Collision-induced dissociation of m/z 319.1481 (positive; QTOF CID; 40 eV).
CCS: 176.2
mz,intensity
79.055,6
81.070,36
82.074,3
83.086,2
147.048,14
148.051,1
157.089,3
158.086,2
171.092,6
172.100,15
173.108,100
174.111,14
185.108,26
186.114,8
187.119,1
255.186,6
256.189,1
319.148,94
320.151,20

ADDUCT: [M+H]+
NEUTRAL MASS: 318.1402
FORMULA: C17H22N2O2S
FRAGMENTS: 185.108 C12H13N2+; 173.108 C11H13N2+; 172.100 C11H12N2+; 147.048 C6H11O2S+; 81.070 C6H9+
SMILES: Cc1nc2ccccc2c(NCC2CCS(=O)(=O)CC2)c1C
